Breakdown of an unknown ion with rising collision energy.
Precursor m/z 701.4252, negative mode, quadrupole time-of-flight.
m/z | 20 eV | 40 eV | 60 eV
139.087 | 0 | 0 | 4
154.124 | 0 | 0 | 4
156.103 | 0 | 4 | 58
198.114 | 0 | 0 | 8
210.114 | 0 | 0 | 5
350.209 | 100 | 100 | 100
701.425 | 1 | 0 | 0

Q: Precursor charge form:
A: [2M-H]-
Q: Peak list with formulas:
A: 350.209 C18H28N3O4-; 156.103 C8H14NO2-
Q: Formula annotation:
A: C18H29N3O4
Q: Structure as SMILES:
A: C1C(CCC(=O)O)CCCN1C(=O)CCCc1nc(C(C)(C)C)no1
